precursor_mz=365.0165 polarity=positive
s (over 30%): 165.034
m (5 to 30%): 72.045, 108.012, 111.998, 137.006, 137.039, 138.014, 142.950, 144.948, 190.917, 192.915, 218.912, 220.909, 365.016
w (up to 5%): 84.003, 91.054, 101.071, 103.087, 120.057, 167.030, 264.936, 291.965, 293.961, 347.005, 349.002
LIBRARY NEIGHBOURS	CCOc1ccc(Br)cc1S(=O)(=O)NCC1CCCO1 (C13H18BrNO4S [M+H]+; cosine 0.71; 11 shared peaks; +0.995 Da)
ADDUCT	[M+H]+
FORMULA	C12H17BrN2O4S
FRAGMENTS	218.912 C6H4BrO2S+; 190.917 C5H4BrOS+; 142.950 C5H4Br+
SMILES	CCOc1ccc(Br)cc1S(=O)(=O)NCC(=O)N(C)C
INSTRUMENT	Bruker timsTOF Pro 2
COLLISION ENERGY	20/40/60 eV combined
CCS	172.9
